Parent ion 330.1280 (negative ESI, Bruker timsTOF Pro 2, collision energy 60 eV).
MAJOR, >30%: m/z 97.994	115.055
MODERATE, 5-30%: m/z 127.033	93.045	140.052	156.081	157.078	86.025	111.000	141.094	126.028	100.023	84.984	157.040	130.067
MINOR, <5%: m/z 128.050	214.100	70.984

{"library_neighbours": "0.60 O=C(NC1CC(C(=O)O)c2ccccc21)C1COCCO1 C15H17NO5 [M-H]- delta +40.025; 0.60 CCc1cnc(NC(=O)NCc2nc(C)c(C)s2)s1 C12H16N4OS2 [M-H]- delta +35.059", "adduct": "[M-H]-", "neutral_mass": "331.1354", "candidate_formulas": "C17H21N3O2S (-0.5 ppm), C15H23FNO4P (+1.2 ppm), C14H22FN3O3S (-4.0 ppm), C9H22FN5O5S (+8.2 ppm), C12H19ClFN7O (+8.8 ppm); 53 CHNOPSFCl formulas within 10 ppm", "formula": "C17H21N3O2S", "precursor_ion": "C17H20N3O2S-", "fragments": "127.033 C5H7N2S-, 115.055 C9H7-, 97.994 C3H2N2S-", "smiles": "CCc1cnc(NC(=O)N(CCO)C2CCc3ccccc32)s1"}
